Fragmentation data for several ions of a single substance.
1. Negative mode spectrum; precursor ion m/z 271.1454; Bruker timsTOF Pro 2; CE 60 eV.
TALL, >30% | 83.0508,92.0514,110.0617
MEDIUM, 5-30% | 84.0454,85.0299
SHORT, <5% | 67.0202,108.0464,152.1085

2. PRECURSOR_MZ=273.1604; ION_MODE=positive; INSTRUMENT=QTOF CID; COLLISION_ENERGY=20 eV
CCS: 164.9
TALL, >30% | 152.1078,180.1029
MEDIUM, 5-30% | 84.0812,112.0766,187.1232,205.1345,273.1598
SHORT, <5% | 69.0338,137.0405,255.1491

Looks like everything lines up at 272.1527 from 271.1454 as [M-H]-, 272.1531 from 273.1604 as [M+H]+ neutral.
Formula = C16H20N2O2
Fragments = from the [M-H]- precursor, 110.0617 C6H8NO-; 92.0514 C6H6N-; 84.0454 C4H6NO-; 83.0508 C5H7O-
Smiles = O=C(Nc1ccccc1)C1CCN(C(=O)C2CC2)CC1
